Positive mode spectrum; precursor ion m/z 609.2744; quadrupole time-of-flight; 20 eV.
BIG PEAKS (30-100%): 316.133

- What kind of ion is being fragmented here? [2M+Na]+
- Which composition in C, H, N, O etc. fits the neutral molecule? C16H20FNO3
- Ion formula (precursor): C32H40F2N2NaO6+
